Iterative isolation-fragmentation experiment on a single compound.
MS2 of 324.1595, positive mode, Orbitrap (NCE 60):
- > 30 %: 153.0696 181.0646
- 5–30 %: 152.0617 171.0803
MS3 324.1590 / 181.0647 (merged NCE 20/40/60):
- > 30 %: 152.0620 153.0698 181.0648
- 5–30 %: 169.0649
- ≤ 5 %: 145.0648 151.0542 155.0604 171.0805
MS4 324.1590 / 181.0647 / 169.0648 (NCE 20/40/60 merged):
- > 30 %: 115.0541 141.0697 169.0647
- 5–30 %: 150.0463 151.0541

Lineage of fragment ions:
C20H22NO3+, minus C7H13NO2 gives C13H9O+, minus C gives C12H9O+
PRECURSOR_TYPE:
[M+H]+
Q: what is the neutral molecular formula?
C20H21NO3
Translate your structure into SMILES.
CCOC(=O)C1CCCN1C(=O)c1ccc(-c2ccccc2)cc1
